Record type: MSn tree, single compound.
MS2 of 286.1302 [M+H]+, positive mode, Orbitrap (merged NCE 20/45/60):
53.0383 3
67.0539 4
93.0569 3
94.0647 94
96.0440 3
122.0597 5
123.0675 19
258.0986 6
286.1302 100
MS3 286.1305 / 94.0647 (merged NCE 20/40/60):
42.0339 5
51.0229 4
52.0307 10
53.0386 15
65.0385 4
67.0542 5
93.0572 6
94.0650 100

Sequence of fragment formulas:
C14H16N5O2+, minus C8H8N4O2 gives C6H8N+
FORMULA: C14H15N5O2
SMILES: CCn1ncc2ncn(Cc3ccn(C)c(=O)c3)c(=O)c21
